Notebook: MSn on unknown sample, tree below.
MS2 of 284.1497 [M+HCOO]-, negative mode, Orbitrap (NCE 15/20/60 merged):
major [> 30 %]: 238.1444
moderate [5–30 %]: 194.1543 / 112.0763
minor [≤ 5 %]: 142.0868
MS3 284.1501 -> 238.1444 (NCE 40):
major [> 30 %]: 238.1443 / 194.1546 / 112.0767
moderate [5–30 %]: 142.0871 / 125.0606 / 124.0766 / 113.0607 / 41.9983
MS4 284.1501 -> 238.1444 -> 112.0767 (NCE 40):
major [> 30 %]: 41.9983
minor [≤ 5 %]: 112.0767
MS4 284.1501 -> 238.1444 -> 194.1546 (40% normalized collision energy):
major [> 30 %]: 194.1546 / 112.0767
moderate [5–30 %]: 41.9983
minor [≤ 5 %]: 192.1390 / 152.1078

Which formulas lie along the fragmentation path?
C14H22NO5- -(CH2O2)-> C13H20NO3- -(C7H10O2)-> C6H10NO-
C14H22NO5- -(CH2O2)-> C13H20NO3- -(CO2)-> C12H20NO-
Formula	C13H21NO3
Smiles	O=C(O)C1CCC(NC(=O)C2CCCC2)CC1
